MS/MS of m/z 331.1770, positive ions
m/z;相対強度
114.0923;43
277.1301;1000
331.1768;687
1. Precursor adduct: [M+H]+
2. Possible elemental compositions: C17H22N4O3 (+1.6 ppm), C15H24F2N4S (+2.3 ppm), C17H30O2S2 (+3.0 ppm), C10H19FN10O2 (+6.3 ppm); 39 CHNOPSFCl formulas within 10 ppm
3. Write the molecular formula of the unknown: C17H22N4O3
4. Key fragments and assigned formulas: 277.1301 C13H17N4O3+, 114.0923 C6H12NO+
5. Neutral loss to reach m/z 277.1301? C4H6
6. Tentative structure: C1CCC1Oc1ccnc(-c2noc(C3CN(C)CC(C)O3)n2)c1
7. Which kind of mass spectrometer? Bruker timsTOF Pro 2
8. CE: 20 eV
9. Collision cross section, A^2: 188.0
